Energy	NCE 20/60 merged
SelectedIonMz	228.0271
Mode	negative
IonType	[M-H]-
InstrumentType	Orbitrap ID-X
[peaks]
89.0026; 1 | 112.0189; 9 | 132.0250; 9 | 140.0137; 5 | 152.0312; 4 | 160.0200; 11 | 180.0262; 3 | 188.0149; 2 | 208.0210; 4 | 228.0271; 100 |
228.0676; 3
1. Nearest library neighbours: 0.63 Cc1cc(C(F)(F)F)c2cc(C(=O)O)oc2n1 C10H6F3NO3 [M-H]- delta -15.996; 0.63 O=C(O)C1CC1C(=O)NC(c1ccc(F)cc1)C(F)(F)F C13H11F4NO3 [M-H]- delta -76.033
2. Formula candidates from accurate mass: C10H6F3NO2 (-3.0 ppm), C5H9F2N3O3S (+4.8 ppm), C5H12FN3O2S2 (-4.9 ppm); 11 CHNOPSFCl formulas within 5 ppm
3. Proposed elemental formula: C10H6F3NO2
4. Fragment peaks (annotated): 208.0210 C10H4F2NO2-; 160.0200 C9H3FNO-; 140.0137 C9H2NO-; 112.0189 C8H2N-
5. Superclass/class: Coumarins and derivatives
6. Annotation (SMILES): Nc1ccc2c(C(F)(F)F)cc(=O)oc2c1
